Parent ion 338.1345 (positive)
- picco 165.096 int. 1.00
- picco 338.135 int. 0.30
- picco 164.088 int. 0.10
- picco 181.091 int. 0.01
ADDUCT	[M+H]+
FORMULA	C16H20FN3O2S
FRAGMENTS	164.088 C10H11FN+
GROUPS	aniline nitrogen, sulfonamide, benzene ring, imidazole, aryl fluoride
SMILES	Cc1ccc(F)c2c1N(S(=O)(=O)c1cn(C(C)C)cn1)CCC2
INSTRUMENT	Bruker timsTOF Pro 2
COLLISION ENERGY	20 eV
CCS	174.0
